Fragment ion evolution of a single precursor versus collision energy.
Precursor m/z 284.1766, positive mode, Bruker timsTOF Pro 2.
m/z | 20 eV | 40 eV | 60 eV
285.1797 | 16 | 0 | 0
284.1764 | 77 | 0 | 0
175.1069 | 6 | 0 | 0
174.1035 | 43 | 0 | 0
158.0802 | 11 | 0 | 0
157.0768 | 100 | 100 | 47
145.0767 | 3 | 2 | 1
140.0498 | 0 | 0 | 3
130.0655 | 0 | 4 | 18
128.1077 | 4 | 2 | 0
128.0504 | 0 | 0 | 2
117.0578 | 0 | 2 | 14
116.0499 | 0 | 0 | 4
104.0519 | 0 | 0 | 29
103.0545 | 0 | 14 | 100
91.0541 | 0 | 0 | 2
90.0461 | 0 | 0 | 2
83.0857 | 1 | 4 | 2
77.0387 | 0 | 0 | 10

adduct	[M+H]+
fragments	174.1035 C10H12N3+; 157.0768 C10H9N2+
formula	C17H21N3O
smiles	O=C(CC1CCCC1)NCc1ncc(-c2ccccc2)[nH]1
